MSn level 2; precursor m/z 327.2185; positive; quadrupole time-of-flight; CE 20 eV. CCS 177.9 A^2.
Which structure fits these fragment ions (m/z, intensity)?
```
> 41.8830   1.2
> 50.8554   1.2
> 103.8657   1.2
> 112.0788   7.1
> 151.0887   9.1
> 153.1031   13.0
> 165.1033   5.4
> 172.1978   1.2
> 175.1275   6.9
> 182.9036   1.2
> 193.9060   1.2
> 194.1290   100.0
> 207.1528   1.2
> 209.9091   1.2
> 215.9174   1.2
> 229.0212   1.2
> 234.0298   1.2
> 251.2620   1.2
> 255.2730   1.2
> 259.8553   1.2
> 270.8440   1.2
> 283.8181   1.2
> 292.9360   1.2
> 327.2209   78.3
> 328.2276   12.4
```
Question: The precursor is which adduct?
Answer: [M+H]+
Question: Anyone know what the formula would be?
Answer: C19H26N4O
Question: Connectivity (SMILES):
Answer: C1COC(c2nccn2C)C1CNCC1(c2ccccn2)CCC1
